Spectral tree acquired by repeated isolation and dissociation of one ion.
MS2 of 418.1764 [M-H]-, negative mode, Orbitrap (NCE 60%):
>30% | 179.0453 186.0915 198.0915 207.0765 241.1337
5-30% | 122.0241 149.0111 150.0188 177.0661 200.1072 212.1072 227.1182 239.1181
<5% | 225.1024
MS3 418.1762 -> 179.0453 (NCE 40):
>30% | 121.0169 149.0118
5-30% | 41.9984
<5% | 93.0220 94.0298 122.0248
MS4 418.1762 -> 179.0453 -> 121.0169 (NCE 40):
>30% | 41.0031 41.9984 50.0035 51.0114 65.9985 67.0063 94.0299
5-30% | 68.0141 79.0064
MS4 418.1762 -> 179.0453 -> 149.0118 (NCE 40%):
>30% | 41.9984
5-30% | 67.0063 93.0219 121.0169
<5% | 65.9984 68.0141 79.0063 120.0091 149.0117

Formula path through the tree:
C24H24N3O4- -(C16H17NO)-> C8H7N2O3- -(C2H4NO)-> C6H3NO2-
C24H24N3O4- -(C16H17NO)-> C8H7N2O3- -(CH4N)-> C7H3NO3-
Formula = C24H25N3O4
Smiles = Cc1cc(C)c2[nH]c3c(c(=O)c2c1)CN(CC(=O)Nc1ccc2c(c1)OCCO2)CC3
